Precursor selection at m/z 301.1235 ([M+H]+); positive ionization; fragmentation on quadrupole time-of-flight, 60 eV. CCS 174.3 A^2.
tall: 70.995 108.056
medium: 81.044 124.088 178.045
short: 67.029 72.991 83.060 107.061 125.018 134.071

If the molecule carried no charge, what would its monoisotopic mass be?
300.1157
What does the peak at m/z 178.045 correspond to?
C8H8N3S+
Top-ranked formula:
C14H16N6S
Equivalents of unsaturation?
10
Substructure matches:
aniline nitrogen, pyrazole, thiazole, pyrimidine
Suggested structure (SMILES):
Cc1cc(NCc2csc(-c3ccn(C)n3)n2)nc(C)n1
